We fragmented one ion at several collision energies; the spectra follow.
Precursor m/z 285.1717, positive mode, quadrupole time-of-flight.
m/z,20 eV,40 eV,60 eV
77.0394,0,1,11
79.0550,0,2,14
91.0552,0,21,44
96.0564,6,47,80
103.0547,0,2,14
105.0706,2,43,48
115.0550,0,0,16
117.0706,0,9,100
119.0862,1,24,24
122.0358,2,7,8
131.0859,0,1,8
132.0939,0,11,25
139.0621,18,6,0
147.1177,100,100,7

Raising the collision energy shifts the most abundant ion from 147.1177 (C11H15+) to 117.0706 (C9H9+).
Selected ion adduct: [M+H]+. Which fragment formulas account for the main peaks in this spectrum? 147.1177 C11H15+, 139.0621 C5H7N4O+, 132.0939 C10H12+, 119.0862 C9H11+, 117.0706 C9H9+, 105.0706 C8H9+, 103.0547 C8H7+, 96.0564 C4H6N3+. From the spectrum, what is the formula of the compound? C16H20N4O. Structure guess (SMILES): CC(C)c1ccc(C(C)NC(=O)Nc2cccnn2)cc1.
